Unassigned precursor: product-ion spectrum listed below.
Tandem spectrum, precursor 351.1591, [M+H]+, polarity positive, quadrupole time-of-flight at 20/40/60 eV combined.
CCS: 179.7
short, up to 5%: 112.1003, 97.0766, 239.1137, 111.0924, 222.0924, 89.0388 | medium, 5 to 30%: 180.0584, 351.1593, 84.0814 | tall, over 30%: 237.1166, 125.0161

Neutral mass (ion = [M+H]+): 351.1591 - 1.0073 = 350.1518 Da.
Accurate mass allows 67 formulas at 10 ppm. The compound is C17H23ClN4O2 (+2.5 ppm, 8 rings plus double bonds).
MS2 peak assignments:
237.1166 C13H18ClN2+, loss of C4H6N2O2
180.0584 C10H11ClN+, loss of C7H13N3O2
125.0161 C7H6Cl+, loss of C10H18N4O2; chlorobenzyl
112.1003 C6H12N2+, loss of C11H12ClN2O2
84.0814 C5H10N+, loss of C12H14ClN3O2
Our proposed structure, COCc1noc(C(C)N2CCN(Cc3ccccc3Cl)CC2)n1, matches the formula C17H23ClN4O2.
